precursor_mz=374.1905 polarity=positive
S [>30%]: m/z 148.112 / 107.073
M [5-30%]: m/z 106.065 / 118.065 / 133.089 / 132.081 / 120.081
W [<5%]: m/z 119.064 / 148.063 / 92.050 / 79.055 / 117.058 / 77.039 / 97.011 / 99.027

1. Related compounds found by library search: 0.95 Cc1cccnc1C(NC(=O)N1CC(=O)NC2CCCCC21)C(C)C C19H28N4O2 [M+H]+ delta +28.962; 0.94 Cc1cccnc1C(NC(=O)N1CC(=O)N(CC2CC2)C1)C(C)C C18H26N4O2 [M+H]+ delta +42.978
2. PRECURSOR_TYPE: [M+H]+
3. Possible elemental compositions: C20H27N3O2S (+2.2 ppm), C14H32ClN3O4S (+8.1 ppm), C16H31Cl2F2N3 (-8.3 ppm); 68 CHNOPSFCl formulas within 10 ppm
4. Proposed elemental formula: C20H27N3O2S
5. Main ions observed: 148.112 C10H14N+; 148.063 C8H8N2O+; 133.089 C9H11N+; 132.081 C9H10N+; 107.073 C7H9N+; 106.065 C7H8N+; 92.050 C6H6N+
6. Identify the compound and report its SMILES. Cc1cccnc1C(NC(=O)N1CC(C)OC(c2ccsc2)C1)C(C)C
7. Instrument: Bruker timsTOF Pro 2
8. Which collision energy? 60 eV
9. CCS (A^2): 189.2
